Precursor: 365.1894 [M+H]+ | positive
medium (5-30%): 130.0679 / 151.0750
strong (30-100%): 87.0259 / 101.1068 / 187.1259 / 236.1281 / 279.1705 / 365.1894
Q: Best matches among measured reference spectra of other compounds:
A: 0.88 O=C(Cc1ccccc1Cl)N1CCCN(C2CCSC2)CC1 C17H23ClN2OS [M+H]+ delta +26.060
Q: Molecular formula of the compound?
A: C19H28N2O3S
Q: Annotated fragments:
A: 236.1281 C13H18NO3+, 187.1259 C9H19N2S+, 87.0259 C4H7S+
Q: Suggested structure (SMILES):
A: COc1ccc(CC(=O)N2CCCN(C3CCSC3)CC2)cc1OC
Q: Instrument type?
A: Orbitrap ID-X
Q: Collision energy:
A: NCE 30%
